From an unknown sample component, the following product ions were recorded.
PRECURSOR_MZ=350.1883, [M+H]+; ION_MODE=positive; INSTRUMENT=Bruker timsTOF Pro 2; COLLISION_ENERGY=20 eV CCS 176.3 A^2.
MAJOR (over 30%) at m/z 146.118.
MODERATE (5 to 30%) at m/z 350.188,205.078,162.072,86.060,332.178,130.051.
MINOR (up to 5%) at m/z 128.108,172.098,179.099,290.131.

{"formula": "C18H24FN3O3", "smiles": "CC(O)CC1COCCN1C(=O)NCCc1c[nH]c2cc(F)ccc12"}
